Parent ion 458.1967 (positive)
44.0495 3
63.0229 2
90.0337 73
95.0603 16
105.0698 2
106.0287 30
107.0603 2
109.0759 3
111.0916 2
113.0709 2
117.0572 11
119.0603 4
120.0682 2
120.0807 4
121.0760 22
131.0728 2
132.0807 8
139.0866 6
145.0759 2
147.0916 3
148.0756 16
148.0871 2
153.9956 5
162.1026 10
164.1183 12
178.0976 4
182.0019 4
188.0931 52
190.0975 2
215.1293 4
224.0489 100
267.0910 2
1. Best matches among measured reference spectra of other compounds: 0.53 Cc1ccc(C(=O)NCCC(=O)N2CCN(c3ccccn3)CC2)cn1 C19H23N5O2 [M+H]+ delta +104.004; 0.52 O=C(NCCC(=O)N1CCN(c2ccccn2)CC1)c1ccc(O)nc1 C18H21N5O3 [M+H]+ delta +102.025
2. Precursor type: [M+H]+
3. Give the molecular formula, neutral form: C21H27N7O3S
4. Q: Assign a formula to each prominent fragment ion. 224.0489 C9H10N3O2S+; 121.0760 C7H9N2+; 106.0287 C6H4NO+; 95.0603 C5H7N2+; 90.0337 C6H4N+
5. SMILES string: c12ccc(S(=O)(=O)N(C)CC(=O)N3CCN(c4ccccn4)CC3)cc1nnn2C(C)C
6. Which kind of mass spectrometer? Orbitrap ID-X
7. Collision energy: NCE 60%
